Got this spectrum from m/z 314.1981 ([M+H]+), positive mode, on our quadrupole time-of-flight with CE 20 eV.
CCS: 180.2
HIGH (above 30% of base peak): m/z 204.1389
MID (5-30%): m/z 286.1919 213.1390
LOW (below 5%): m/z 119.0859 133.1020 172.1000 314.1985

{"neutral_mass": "313.1903", "precursor_ion": "C17H24N5O+", "formula": "C17H23N5O", "rdbe": "9", "smiles": "Cc1ccc(C2CN(Cc3nnnn3C3CC3)CCO2)c(C)c1"}
